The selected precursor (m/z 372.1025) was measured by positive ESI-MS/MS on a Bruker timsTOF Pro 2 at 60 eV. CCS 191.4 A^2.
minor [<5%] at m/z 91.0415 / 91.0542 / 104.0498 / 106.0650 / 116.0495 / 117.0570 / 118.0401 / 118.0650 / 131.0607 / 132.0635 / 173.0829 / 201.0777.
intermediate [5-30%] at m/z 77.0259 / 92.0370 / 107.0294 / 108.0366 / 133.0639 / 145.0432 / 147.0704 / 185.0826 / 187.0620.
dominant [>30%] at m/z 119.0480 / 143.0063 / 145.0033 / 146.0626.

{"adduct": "[M+H]+", "formula": "C18H15ClFN5O", "name": "N-[(2-chloro-6-fluorophenyl)methyl]-N-cyclopropyl-2-(1H-1,2,4-triazol-1-yl)pyridine-4-carboxamide", "smiles": "n1cnn(-c2cc(C(=O)N(Cc3c(F)cccc3Cl)C3CC3)ccn2)c1"}
